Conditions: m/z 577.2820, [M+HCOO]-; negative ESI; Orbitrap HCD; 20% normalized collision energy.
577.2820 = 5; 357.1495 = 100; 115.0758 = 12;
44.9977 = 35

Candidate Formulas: C34H36N4O2 (-0.1 ppm), C30H41FO7 (+0.3 ppm), C21H47Cl2N6O3P (+2.6 ppm); 123 CHNOPSFCl formulas within 5 ppm
Formula: C30H41FO7
Smiles: CC(C)(C)CC(=O)OCC(=O)C12OC(C)(C)OC1CC1C3CCC4=CC(=O)C=CC4(C)C3(F)C(O)CC12C
Name: Triamcinolone hexacetonide
